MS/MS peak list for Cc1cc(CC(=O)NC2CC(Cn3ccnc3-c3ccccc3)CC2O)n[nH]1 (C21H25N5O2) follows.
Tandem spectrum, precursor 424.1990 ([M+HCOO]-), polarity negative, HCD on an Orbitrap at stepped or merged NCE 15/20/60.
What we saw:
41.9979 10 CNO-
42.0225 3
44.9976 4
81.0451 2
95.0607 39
111.0555 2
121.0398 9
143.0604 52
378.1924 100 C21H24N5O2-
